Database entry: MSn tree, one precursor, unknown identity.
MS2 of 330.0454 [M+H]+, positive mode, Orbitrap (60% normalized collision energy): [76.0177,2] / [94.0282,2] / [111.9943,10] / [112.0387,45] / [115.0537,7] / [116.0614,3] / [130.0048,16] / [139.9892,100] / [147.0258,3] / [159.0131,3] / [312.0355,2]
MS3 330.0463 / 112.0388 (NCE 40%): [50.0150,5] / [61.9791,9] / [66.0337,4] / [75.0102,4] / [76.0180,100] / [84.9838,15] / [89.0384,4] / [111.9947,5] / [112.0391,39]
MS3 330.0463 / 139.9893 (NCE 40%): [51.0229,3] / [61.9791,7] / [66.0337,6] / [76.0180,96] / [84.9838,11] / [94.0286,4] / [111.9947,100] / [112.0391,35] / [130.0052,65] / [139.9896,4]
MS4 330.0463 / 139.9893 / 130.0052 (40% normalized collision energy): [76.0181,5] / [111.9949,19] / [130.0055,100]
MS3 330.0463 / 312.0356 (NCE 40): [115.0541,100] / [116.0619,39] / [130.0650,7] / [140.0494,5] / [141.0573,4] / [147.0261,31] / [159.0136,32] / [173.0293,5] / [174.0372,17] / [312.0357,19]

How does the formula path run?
C16H13ClN3OS+, minus C10H10N2S gives C6H3ClNO+
C16H13ClN3OS+, minus H2O gives C16H11ClN3S+
What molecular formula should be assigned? C16H12ClN3OS. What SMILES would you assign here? Cc1sc(NC(=O)c2cccnc2Cl)nc1-c1ccccc1.
